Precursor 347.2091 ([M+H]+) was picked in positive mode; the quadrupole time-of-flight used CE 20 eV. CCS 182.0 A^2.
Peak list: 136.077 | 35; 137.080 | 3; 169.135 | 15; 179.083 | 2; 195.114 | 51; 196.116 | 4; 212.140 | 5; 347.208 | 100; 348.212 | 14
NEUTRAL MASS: 346.2005
PRECURSOR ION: C18H27N4O3+
FRAGMENTS: 212.140 C10H18N3O2+; 195.114 C10H15N2O2+; 169.135 C9H17N2O+; 136.077 C8H10NO+
FORMULA: C18H26N4O3
RDBE: 8
GROUPS: lactam, methoxy, urea, pyridine, piperidine
SMILES: COc1cnccc1C(C)NC(=O)N1CCC(N2CCCC2=O)CC1
